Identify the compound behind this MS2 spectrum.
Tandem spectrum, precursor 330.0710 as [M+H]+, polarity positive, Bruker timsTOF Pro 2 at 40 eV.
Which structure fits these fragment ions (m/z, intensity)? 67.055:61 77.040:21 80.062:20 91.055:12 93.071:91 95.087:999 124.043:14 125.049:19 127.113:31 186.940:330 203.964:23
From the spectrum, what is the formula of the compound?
C14H20BrNO3
Identify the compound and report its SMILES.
COC1(C)CC(NC(=O)c2cc(Br)oc2C)C1(C)C
